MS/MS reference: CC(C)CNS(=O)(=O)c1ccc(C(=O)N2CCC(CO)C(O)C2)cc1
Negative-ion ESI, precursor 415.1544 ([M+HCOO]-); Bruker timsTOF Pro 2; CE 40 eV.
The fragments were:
+++ (> 30 %): 369.1490
++ (5–30 %): 212.0748 / 240.0699 / 257.1655 / 297.0915 / 305.1866 / 321.1281 / 339.1384
Collision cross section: 192.7
